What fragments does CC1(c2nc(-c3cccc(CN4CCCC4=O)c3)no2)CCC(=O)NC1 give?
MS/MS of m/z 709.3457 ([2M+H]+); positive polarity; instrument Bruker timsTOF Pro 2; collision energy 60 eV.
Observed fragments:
> 30 % at m/z 270.125 [C15H16N3O2+], 355.178 [C19H23N4O3+].
5–30 % at m/z 112.077 [C6H10NO+], 216.116, 288.134.
≤ 5 % at m/z 271.123.
Ion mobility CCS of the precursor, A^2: 248.8
